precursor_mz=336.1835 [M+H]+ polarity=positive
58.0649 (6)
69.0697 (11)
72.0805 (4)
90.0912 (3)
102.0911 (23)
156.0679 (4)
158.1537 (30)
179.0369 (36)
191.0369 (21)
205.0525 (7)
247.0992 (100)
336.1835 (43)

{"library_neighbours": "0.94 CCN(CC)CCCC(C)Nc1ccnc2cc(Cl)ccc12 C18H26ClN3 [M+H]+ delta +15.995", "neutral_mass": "335.1764", "formula": "C18H26ClN3O", "fragments": "247.0992 C14H16ClN2+; 179.0369 C9H8ClN2+; 158.1537 C9H20NO+", "class": "Quinolines and derivatives / Aminoquinolines and derivatives", "groups": "alcohol; tertiary amine; benzene ring; pyridine; aryl chloride", "name": "Hydroxychloroquine", "smiles": "CCN(CCO)CCCC(C)Nc1ccnc2cc(Cl)ccc12", "instrument": "Orbitrap ID-X", "collision_energy": "NCE 20/30/60 merged"}
